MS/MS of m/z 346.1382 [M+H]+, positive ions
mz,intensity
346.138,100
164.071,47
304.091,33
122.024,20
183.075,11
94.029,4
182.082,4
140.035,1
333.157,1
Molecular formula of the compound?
C15H18F3N3O3
What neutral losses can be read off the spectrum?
C3H6 (propene) to 304.091
What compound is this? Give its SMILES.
CC(C)Oc1ccc(C(=O)N2CC(C(N)=O)C(C(F)(F)F)C2)nc1
Can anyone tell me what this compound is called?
(3S,4S)-1-[5-(propan-2-yloxy)pyridine-2-carbonyl]-4-(trifluoromethyl)pyrrolidine-3-carboxamide
MS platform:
Bruker timsTOF Pro 2
Which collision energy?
20 eV
Collision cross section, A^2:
175.7
